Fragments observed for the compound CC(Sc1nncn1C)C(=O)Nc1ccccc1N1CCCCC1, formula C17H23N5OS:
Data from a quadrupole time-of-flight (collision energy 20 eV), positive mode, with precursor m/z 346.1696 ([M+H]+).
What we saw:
-----
* m=346.170 i=100.0
* m=263.122 i=85.9
* m=231.150 i=51.3
* m=170.039 i=16.9
* m=203.154 i=7.0
* m=265.119 i=5.6
-----
CCS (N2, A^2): 178.4
